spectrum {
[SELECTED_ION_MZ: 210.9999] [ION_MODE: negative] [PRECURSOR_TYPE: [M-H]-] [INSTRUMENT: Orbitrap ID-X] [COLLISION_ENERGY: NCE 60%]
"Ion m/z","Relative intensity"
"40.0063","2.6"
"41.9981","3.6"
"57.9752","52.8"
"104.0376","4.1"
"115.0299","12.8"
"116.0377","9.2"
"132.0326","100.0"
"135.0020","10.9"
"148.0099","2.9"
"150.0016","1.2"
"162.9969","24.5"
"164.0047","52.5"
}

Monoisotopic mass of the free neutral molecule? 212.0078. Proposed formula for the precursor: C8H7N2OS2-. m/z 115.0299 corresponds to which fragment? C7H3N2-. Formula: C8H8N2OS2. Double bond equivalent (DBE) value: 6. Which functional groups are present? aniline nitrogen, thioether, benzene ring. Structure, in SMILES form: c12ccccc1NC(SC)=N[S+]2[O-].
